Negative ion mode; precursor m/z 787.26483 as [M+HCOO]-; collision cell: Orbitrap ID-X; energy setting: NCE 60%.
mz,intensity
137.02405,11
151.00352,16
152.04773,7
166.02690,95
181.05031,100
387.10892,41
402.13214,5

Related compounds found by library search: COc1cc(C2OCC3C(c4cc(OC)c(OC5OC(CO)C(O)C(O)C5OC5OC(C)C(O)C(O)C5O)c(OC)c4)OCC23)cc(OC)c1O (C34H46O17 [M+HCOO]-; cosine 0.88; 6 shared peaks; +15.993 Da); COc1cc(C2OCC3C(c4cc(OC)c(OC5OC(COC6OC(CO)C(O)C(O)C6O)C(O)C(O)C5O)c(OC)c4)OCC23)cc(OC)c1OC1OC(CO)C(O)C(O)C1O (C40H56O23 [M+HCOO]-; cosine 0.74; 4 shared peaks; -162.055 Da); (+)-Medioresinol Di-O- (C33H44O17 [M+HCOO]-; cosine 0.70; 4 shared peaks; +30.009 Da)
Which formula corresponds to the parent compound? C34H46O18
To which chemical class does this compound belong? Lignans, neolignans and related compounds > Lignan glycosides
Assign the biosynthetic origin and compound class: Shikimates and Phenylpropanoids > Lignans > Furofuranoid lignans
Which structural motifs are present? alcohol, methoxy, glycoside, benzene ring
SMILES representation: COc1cc(C2OCC3C(c4cc(OC)c(OC5OC(CO)C(O)C(O)C5O)c(OC)c4)OCC23)cc(OC)c1OC1OC(CO)C(O)C(O)C1O
What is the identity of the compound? Liriodendrin
